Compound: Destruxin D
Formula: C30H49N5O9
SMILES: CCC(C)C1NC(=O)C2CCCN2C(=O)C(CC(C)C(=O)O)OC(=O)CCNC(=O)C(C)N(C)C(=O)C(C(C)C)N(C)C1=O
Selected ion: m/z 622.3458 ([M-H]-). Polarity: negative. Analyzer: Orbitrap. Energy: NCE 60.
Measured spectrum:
- +++ above 30% of base peak: 88.0400	101.0717	173.0927
- ++ 5-30%: 73.0292 [C3H5O2-]	83.0499	96.0452	114.0558	127.0510	136.1130	142.0505	165.1028	240.1706
